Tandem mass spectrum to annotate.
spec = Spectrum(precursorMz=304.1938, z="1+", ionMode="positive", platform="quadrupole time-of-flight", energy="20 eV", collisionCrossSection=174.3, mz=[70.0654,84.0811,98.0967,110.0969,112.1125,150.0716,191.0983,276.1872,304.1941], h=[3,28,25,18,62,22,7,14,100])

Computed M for [M+H]+: 304.1938 - 1.0073 = 303.1865
With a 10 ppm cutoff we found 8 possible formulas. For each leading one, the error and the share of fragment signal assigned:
C15H29NO3S -1.0 ppm, 92%
C16H22FN5 +2.0 ppm, 100%
C11H25N7OS +7.9 ppm, 84%
C16H22FN5 is favoured by the fragmentation data (+2.0 ppm; RDBE 8).
Fragments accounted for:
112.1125 C7H14N+, loss of C9H9FN4
110.0969 C7H12N+, loss of C9H11FN4
98.0967 C6H12N+, loss of C10H11FN4
84.0811 C5H10N+, loss of C11H13FN4; tetrahydropyridinium (piperidine type)
Which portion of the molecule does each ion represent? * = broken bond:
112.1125 *C1CCN(C)C(C)C1
110.0969 *C1CCN(C)C(C)C1
Record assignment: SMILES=CC1CC(NCc2cn(-c3ccc(F)cc3)nn2)CCN1C; formula=C16H22FN5
Positional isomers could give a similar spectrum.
